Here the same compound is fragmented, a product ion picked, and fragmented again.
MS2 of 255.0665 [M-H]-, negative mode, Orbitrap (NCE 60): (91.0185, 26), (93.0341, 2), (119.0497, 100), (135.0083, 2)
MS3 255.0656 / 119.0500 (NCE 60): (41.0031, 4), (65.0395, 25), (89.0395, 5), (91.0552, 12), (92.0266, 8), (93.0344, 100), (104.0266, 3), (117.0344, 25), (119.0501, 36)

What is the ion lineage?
C15H11O4-, minus C7H4O3 gives C8H7O-
1. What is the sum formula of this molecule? C15H12O4
2. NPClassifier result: Shikimates and Phenylpropanoids; Flavonoids
3. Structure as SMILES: O=C(C=Cc1ccc(O)cc1)c1ccc(O)cc1O
4. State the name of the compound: isoliquiritigenin
